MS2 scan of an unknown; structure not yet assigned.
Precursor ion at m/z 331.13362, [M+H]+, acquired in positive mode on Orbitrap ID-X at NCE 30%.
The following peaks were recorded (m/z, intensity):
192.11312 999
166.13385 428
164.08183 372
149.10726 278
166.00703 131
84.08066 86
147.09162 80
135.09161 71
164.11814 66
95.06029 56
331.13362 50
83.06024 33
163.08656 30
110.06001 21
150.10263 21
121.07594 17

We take [M+H]+, so the intact neutral weighs 331.13362 - 1.0073 = 330.1263 Da.
There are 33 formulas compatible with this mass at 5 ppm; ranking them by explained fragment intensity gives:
C15H18N6OS +0.2 ppm, 100%
C12H19FN6O2S -3.3 ppm, 100%
C13H23N4O2PS -4.8 ppm, 100%
Tie-break: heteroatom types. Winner C15H18N6OS (+0.2 ppm, RDBE 10); runner-up C12H19FN6O2S needs more element kinds.
Explaining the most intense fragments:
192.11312 C10H14N3O+, loss of C5H5N3S
166.13385 C9H16N3+, loss of C6H3N3OS
166.00703 C6H4N3OS+, loss of C9H15N3
164.08183 C8H10N3O+, loss of C7H9N3S
149.10726 C9H13N2+, loss of C6H6N4OS
147.09162 C9H11N2+, loss of C6H8N4OS
84.08066 C5H10N+, loss of C10H9N5OS; tetrahydropyridinium (piperidine type)
Give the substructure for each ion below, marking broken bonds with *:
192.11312 *C(=O)N1CCC(c2cnn(C)c2)CC1
166.13385 *N1CCC(c2cnn(C)c2)CC1
166.00703 *C(=O)Nc1snc(C)c1C#N
149.10726 *CCC(CC*)c1cnn(C)c1
Formula C15H18N6OS - structure Cc1nsc(NC(=O)N2CCC(c3cnn(C)c3)CC2)c1C#N.
